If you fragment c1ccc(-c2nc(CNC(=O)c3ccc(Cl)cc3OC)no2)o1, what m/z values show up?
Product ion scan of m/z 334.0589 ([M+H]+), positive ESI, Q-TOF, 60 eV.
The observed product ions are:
74.0151 4 C6H2+
75.0232 15 C6H3+
77.0389 20 C6H5+
97.9923 10 C5H3Cl+
111.0004 73 C6H4Cl+
113.0157 5 C6H6Cl+
125.9875 100
138.9986 10
153.9824 17
169.0059 60 C8H6ClO2+
CCS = 175.3
